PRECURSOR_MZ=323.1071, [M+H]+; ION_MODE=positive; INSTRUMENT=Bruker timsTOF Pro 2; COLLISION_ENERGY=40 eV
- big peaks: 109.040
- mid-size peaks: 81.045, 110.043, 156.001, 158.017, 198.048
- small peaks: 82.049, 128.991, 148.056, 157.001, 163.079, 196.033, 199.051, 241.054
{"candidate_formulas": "C15H16ClFN4O (+0.5 ppm), C10H13F3N6O3 (-0.9 ppm), C9H17F3N2O7 (+3.2 ppm); 72 CHNOPSFCl formulas within 10 ppm", "formula": "C15H16ClFN4O", "smiles": "O=C(Cc1ncc[nH]1)NC1CCN(c2ccc(F)c(Cl)c2)C1"}
